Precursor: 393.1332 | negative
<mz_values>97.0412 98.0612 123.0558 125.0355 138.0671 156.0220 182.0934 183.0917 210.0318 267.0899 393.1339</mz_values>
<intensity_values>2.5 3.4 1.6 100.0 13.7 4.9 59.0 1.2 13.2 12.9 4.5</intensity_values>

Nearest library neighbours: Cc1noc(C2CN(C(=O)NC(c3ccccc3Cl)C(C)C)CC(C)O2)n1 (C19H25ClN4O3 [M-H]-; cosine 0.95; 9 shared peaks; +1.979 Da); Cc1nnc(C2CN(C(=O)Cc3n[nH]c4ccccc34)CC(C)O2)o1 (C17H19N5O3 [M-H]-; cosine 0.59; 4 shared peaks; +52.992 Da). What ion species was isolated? [M-H]-. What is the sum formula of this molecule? C18H23ClN4O4. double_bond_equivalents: 9. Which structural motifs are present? urea, benzene ring, morpholine, aryl chloride. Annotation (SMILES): CCOc1cc(Cl)ccc1CNC(=O)N1CC(C)OC(c2nc(C)no2)C1. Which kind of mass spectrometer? Bruker timsTOF Pro 2. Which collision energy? 20/40/60 eV combined. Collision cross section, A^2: 199.4.
